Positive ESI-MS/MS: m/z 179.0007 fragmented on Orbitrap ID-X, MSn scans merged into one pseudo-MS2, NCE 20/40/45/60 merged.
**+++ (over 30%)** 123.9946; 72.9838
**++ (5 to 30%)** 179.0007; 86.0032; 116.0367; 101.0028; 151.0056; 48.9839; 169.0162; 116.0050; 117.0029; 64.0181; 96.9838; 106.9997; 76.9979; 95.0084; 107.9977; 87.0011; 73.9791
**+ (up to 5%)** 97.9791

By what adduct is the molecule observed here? [M+H-H2O]+. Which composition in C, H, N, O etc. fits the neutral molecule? C8H5ClN2O2. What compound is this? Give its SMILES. O=C(O)c1ncn2cc(Cl)ccc12.
